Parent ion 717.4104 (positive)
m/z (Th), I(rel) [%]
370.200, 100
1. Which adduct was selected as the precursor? [2M+Na]+
2. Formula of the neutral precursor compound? C20H29NO4
3. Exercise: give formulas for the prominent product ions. 370.200 C20H29NNaO4+
4. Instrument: Bruker timsTOF Pro 2
5. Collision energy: 40 eV
6. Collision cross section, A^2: 274.4
